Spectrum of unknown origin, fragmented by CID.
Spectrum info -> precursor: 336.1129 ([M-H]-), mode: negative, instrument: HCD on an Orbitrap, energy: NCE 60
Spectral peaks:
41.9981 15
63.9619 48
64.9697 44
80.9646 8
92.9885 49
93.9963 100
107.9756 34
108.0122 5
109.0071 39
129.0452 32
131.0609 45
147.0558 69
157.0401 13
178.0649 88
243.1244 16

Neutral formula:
C14H19N5O3S
Proposed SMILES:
N1(C(=O)Cc2c[nH]c3ncccc23)CCN(S(=O)(=O)NC)CC1
